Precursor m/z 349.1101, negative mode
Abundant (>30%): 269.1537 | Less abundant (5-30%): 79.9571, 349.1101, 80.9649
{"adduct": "[M-H]-", "neutral_mass": "350.1188", "candidate_formulas": "C9H21F3N6OS2 (+1.0 ppm), C18H22O5S (-4.1 ppm), C13H21Cl2FN6 (-4.3 ppm); 49 CHNOPSFCl formulas within 5 ppm", "formula": "C18H22O5S", "fragments": "269.1537 C18H21O2-, 80.9649 HO3S-, 79.9571 O3S-", "class": "Lipids and lipid-like molecules > Steroids and steroid derivatives > Sulfated steroids", "name": "Estrone sulfate", "smiles": "CC12CCC3c4ccc(OS(=O)(=O)O)cc4CCC3C1CCC2=O", "main_family": "Hominidae", "instrument": "Orbitrap ID-X", "collision_energy": "NCE 45%"}
